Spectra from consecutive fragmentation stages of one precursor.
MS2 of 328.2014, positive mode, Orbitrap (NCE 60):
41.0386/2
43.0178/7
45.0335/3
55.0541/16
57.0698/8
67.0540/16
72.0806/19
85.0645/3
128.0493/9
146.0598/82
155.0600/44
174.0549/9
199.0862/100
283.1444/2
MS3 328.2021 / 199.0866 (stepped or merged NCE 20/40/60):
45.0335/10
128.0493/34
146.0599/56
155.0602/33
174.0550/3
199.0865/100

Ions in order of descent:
C19H26N3O2+, minus C7H15NO gives C12H11N2O+
{"adduct": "[M+H]+", "formula": "C19H25N3O2", "smiles": "c12ccccc1nc(C(=O)N(CCN(C)C)C1CCOCC1)cc2"}
